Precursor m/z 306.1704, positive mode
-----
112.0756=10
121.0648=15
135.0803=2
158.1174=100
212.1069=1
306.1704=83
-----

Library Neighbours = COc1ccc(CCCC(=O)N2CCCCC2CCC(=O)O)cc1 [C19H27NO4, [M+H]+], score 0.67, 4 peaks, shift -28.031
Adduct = [M+H]+
Neutral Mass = 305.1627
Formula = C17H23NO4
Precursor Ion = C17H24NO4+
Name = ethyl 1-[(4-methoxyphenyl)acetyl]-4-piperidinecarboxylate
Smiles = C(C)OC(=O)C1CCN(C(=O)Cc2ccc(OC)cc2)CC1
Instrument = Orbitrap ID-X
Collision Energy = NCE 20
